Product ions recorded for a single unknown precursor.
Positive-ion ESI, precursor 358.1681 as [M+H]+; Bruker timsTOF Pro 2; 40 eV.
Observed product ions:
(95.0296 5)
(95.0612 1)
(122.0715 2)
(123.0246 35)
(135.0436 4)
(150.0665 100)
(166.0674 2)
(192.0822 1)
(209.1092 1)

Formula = C18H20FN5O2
Smiles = O=C(c1cccc(F)c1)N1CCN(C(=O)Nc2cnc(CC)nc2)CC1
